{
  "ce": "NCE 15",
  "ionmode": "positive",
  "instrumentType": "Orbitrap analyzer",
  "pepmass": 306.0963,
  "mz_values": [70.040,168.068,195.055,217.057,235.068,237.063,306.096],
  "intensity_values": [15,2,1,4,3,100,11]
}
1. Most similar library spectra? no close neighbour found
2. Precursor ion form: [M+H]+
3. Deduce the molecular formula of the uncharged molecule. C14H10F3N5
4. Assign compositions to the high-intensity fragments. 237.063 C12H8F3N2+, 217.057 C12H7F2N2+, 70.040 C2H4N3+
5. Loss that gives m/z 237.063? C2H3N3
6. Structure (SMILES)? FC(F)(F)c1cccc(-n2cccc2C=Nn2cnnc2)c1
